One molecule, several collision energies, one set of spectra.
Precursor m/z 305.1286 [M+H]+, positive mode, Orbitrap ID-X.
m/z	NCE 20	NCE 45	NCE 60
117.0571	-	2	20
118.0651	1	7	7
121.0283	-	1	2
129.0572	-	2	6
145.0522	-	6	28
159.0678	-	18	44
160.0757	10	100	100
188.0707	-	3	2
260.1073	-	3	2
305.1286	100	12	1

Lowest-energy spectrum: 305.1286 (C19H17N2O2+) on top. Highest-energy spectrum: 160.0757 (C10H10NO+) on top.
Which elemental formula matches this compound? C19H16N2O2. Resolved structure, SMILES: C(=O)(c1ccnc2ccc(OC)cc12)N1Cc2ccccc2C1.
